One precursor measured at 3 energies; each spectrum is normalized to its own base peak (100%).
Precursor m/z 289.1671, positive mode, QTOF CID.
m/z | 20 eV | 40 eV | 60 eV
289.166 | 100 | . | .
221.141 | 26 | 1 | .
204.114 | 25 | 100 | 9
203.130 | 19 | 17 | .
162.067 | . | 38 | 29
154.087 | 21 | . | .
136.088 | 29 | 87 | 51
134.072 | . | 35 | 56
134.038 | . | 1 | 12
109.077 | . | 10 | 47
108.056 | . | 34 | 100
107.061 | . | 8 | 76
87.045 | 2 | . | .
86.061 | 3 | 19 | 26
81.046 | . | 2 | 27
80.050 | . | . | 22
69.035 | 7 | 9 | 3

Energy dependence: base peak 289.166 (C15H21N4O2+) at low CE -> 108.056 (C5H6N3+) at high CE.
Q: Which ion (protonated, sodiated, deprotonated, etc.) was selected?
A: [M+H]+
Q: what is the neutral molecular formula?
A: C15H20N4O2
Q: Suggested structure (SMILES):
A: O=C(CCCNC(=O)C1CC1)Nc1cnc(C2CC2)nc1
